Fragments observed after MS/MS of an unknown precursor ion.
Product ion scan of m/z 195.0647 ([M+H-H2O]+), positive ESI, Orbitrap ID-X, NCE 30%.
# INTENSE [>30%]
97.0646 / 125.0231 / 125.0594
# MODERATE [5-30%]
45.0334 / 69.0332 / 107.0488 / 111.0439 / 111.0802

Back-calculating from [M+H-H2O]+, 195.0647 + 17.0033 yields a neutral mass of 212.0680 Da.
Accurate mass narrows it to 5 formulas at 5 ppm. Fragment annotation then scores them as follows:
C8H14F2O2S -1.3 ppm, 45%
C5H13ClN4O3 +1.7 ppm, 9%
C10H12O5 -2.3 ppm, 100%
C11H13FOS +4.1 ppm, 0%
No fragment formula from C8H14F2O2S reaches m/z 125.0594, yet C10H12O5 explains it as C7H9O2+.
Note: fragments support C10H12O5 best. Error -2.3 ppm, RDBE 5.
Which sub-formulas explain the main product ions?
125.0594 C7H9O2+, loss of C3H2O2
125.0231 C6H5O3+, loss of C4H6O
111.0439 C6H7O2+, loss of C4H4O2
107.0488 C7H7O+, loss of C3H4O3
97.0646 C6H9O+, loss of C4H2O3
Solution: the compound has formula C10H12O5 and SMILES c1(=O)cc(OC)cc(C(C)CC(=O)O)o1.
Class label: Pyrans / Pyranones and derivatives
